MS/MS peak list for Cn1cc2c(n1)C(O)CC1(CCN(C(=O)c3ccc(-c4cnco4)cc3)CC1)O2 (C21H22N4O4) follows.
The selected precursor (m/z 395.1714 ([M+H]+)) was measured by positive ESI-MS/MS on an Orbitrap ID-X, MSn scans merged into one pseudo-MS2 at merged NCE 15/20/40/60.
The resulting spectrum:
+ (≤ 5 %): 177.1023 [C10H13N2O+],117.0572 [C8H7N+],116.0493 [C8H6N+],89.0384 [C7H5+],65.0385 [C5H5+],44.0494 [C2H6N+]. ++ (5–30 %): 377.1608 [C21H21N4O3+],172.0392 [C10H6NO2+],120.0806 [C8H10N+],118.0650 [C8H8N+],111.0552 [C5H7N2O+],103.0541,95.0490 [C6H7O+],93.0697 [C7H9+],91.0541 [C7H7+],77.0385 [C6H5+],72.0442 [C3H6NO+],42.0338 [C2H4N+]. +++ (> 30 %): 189.1022 [C11H13N2O+].
